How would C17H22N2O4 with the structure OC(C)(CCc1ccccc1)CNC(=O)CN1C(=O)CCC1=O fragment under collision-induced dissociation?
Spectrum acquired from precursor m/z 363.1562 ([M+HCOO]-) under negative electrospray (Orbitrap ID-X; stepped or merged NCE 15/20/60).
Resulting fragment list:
Mz: [41.9980,44.9977,84.0085,98.0241,112.0398,147.0807,317.1508]
h: [0.09,0.35,0.03,0.15,0.09,0.02,1.00]
